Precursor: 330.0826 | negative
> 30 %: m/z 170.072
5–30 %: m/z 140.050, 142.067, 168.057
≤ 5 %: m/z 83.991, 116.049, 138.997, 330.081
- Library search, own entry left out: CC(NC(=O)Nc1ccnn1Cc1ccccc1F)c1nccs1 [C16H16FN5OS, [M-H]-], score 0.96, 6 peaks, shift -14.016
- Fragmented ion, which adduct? [M-H]-
- Best-fit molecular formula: C15H14FN5OS
- Tentative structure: n1ccc(NC(=O)NCc2nccs2)n1Cc1ccccc1F
- Compound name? 3-{1-[(2-fluorophenyl)methyl]-1H-pyrazol-5-yl}-1-[(1,3-thiazol-2-yl)methyl]urea
- Instrument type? Bruker timsTOF Pro 2
- Collision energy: stepped 20/40/60 eV
- CCS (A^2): 196.3
